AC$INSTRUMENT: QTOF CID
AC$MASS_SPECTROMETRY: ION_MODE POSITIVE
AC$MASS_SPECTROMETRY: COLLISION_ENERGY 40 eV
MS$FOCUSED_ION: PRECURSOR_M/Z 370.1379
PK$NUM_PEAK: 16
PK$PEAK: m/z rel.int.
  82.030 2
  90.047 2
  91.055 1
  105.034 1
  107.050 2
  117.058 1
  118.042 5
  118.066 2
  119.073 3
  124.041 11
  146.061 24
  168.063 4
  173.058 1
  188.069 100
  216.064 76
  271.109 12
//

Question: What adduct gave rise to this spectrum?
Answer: [M+H]+
Question: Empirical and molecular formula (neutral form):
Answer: C17H18F3N3O3
Question: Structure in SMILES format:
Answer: Cc1noc(C)c1C(=O)N(C)Cc1ccc(C(=O)NCC(F)(F)F)cc1
Question: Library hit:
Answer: N,3,5-trimethyl-N-({4-[(2,2,2-trifluoroethyl)carbamoyl]phenyl}methyl)-1,2-oxazole-4-carboxamide
